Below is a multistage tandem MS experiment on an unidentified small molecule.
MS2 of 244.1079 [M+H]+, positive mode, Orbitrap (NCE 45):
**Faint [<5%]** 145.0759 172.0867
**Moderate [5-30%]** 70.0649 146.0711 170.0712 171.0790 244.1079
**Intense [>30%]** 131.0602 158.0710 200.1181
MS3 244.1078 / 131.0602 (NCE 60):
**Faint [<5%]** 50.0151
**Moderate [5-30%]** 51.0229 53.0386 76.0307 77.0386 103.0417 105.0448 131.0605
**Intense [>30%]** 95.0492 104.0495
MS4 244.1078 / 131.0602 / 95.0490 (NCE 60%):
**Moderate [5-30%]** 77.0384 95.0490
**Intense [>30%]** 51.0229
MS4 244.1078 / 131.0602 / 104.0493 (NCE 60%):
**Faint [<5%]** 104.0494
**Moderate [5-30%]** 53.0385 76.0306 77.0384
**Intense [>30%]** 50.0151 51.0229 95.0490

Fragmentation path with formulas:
C13H14N3O2+, minus C5H7NO2 gives C8H7N2+, minus CHN gives C7H6N+
Formula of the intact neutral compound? C13H13N3O2
Elucidated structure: O=C(O)C1CCCN1c1ncnc2ccccc12
